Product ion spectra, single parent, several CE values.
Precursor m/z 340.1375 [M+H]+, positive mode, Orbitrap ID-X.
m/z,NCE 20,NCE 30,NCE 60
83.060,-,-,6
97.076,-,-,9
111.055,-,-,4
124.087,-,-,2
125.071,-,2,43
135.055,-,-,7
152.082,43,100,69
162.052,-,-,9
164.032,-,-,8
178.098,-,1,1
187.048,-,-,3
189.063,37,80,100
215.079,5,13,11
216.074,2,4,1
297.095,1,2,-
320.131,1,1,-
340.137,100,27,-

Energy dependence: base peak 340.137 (C15H17F3N5O+) at low CE -> 189.063 (C8H8F3N2+) at high CE.
1. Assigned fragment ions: 215.079 C10H10F3N2+; 189.063 C8H8F3N2+; 152.082 C7H10N3O+
2. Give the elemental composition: C15H16F3N5O
3. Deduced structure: Cn1ccnc(N2CCN(c3ccc(C(F)(F)F)cn3)CC2)c1=O
